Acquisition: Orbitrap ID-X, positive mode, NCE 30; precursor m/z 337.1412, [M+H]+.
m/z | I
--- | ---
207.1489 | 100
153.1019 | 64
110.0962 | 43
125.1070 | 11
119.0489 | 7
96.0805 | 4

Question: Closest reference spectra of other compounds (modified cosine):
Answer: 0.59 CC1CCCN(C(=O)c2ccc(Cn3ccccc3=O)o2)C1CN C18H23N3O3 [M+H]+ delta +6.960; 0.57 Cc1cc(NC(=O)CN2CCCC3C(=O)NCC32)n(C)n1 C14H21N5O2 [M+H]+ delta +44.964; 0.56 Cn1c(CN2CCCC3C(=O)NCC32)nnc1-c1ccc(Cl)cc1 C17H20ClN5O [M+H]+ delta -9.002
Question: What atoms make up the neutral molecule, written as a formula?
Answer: C16H21ClN4O2
Question: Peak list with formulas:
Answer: 207.1489 C12H19N2O+; 153.1019 C8H13N2O+; 125.1070 C7H13N2+; 119.0489 C8H7O+; 110.0962 C7H12N+
Question: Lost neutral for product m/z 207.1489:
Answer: C4H3ClN2O
Question: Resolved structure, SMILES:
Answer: O=C1C(N2CCC(Oc3ncc(Cl)cn3)CC2)CCN1C1CC1
